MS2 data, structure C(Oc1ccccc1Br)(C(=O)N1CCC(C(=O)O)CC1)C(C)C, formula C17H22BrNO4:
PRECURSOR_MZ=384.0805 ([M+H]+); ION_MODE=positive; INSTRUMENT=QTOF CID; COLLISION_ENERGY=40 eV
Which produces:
84.0808 (77), 110.0609 (92), 112.0763 (41), 128.0717 (100), 130.0872 (62), 148.0891 (37), 156.0663 (76), 198.1132 (82)
